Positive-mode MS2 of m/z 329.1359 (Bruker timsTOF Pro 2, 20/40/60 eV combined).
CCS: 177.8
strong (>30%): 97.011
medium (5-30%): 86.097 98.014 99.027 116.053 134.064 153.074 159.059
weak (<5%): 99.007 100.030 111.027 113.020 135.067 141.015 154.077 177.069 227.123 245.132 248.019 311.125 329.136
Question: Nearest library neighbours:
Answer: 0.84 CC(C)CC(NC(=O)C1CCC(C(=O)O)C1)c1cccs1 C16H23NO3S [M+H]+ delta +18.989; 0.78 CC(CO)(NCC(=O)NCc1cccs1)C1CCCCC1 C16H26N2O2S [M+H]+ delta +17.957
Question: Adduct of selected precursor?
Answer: [M+H]+
Question: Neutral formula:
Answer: C15H24N2O2S2
Question: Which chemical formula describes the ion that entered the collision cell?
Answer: C15H25N2O2S2+
Question: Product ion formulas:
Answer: 153.074 C9H13S+, 134.064 C5H12NOS+, 99.027 C5H7S+, 97.011 C5H5S+, 86.097 C5H12N+
Question: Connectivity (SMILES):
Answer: S1CCC(O)(CNC(=O)NC(CC(C)C)c2cccs2)C1
Question: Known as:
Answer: 3-[(3-hydroxythiolan-3-yl)methyl]-1-[3-methyl-1-(thiophen-2-yl)butyl]urea
